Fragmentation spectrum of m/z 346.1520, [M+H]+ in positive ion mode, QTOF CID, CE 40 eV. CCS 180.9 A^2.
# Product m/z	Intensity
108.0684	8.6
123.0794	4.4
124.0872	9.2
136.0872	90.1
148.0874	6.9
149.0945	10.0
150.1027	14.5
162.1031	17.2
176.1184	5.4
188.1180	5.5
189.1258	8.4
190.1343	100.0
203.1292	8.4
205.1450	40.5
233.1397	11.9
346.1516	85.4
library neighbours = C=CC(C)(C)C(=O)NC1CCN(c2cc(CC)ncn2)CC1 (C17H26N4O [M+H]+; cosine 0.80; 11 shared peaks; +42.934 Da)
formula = C16H19N5O4
rdbe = 10
groups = amide; nitro; piperidine; furan; pyrimidine
smiles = Cc1cc(N2CCC(NC(=O)c3ccc([N+](=O)[O-])o3)CC2)nc(C)n1
